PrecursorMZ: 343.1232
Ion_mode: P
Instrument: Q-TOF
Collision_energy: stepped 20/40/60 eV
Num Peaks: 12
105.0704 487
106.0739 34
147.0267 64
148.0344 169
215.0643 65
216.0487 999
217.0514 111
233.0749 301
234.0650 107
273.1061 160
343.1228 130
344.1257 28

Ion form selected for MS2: [M+H]+. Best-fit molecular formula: C17H18N4O2S. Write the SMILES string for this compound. n1conc1C(C)(C)NC(=O)c1csc(Cc2ccc(C)cc2)n1.
